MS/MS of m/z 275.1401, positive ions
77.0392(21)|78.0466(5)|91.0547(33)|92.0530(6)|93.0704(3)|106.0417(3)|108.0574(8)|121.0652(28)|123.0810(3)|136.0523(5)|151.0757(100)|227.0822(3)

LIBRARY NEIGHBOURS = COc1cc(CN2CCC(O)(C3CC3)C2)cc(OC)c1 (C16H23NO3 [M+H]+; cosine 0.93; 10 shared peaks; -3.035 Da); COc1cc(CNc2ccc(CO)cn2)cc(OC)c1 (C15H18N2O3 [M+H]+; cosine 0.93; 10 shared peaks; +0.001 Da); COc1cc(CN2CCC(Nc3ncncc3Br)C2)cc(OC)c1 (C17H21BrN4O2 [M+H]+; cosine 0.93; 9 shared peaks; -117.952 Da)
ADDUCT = [M+H]+
CANDIDATE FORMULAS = C15H18N2O3 (+3.9 ppm), C13H20F2N2S (+4.7 ppm), C13H15FN6 (-5.1 ppm), C11H22F3O2P (+6.8 ppm); 19 CHNOPSFCl formulas within 10 ppm
FORMULA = C15H18N2O3
PRECURSOR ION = C15H19N2O3+
FRAGMENTS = 151.0757 C9H11O2+, 121.0652 C8H9O+, 108.0574 C7H8O+, 91.0547 C7H7+, 77.0392 C6H5+
SMILES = COc1cc(CNc2ncccc2CO)cc(OC)c1
INSTRUMENT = Bruker timsTOF Pro 2
COLLISION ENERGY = 40 eV
